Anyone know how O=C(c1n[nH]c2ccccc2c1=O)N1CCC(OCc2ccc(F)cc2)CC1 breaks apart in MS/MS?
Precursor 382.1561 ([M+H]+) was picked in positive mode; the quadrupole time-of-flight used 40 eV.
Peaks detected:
Small, below 5%: m/z 117.045	83.030
Medium, 5-30%: m/z 145.041	100.076 [C5H10NO+]
Large, above 30% of base peak: m/z 173.035	109.046 [C7H6F+]
